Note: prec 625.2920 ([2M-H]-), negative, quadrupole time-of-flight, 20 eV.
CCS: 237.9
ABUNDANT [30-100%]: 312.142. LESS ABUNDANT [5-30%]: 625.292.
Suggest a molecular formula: C16H21F2NO3. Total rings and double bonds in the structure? 6.
